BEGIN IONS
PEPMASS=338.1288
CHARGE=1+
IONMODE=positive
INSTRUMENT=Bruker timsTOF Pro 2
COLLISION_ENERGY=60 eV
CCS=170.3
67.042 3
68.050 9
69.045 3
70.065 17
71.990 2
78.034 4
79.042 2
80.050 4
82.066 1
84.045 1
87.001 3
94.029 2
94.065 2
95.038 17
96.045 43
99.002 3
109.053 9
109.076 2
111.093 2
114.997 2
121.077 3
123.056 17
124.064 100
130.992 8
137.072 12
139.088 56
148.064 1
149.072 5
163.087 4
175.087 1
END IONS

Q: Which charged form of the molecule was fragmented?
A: [M+H]+
Q: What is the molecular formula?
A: C14H19N5O3S
Q: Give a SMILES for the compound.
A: CN(C)c1ncccc1OC1CCN(S(=O)(=O)c2c[nH]cn2)C1
